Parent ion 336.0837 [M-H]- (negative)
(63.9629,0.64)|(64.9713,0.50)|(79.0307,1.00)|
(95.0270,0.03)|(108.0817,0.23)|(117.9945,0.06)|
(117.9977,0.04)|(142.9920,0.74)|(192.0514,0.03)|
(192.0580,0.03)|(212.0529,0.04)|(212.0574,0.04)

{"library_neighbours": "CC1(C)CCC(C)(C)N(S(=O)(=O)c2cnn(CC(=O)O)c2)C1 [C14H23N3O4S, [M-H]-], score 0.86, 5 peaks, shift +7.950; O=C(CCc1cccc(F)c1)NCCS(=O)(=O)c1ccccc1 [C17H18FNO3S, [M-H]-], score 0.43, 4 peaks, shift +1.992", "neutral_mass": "337.0908", "candidate_formulas": "C12H17F2N3O4S (+0.6 ppm), C20H13F2NO2 (-1.4 ppm), C8H22ClFN5O2PS (+1.6 ppm); 85 CHNOPSFCl formulas within 10 ppm", "formula": "C12H17F2N3O4S", "smiles": "CC1CN(S(=O)(=O)c2cnn(CC(=O)O)c2)CC(C)C1(F)F", "instrument": "Bruker timsTOF Pro 2", "collision_energy": "60 eV", "ccs": "169.2"}
